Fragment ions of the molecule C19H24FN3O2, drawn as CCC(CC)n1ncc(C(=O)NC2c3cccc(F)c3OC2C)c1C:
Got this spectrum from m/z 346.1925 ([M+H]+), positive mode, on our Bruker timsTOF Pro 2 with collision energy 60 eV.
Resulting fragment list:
68.012 25
77.038 15 C6H5+
82.028 3 C4H4NO+
83.060 81 C4H7N2+
84.044 7 C4H6NO+
85.039 24
103.054 65 C8H7+
109.040 100 C5H5N2O+
123.061 44 C8H8F+
126.066 26 C5H8N3O+
151.055 4 C9H8FO+
